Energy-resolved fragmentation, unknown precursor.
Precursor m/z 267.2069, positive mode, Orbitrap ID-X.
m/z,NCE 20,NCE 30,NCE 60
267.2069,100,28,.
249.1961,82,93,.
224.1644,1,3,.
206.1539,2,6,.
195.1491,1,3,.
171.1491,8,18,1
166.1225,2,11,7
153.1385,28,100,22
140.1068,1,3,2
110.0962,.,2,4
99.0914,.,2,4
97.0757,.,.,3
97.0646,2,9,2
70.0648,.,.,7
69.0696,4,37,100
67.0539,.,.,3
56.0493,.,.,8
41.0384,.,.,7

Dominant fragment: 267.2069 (C15H27N2O2+) at low energy, 69.0696 (C5H9+) at high energy.
{"adduct": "[M+H]+", "formula": "C15H26N2O2", "smiles": "O=C(C1CCCC1)N1CCN(CC(O)C2CC2)CC1"}
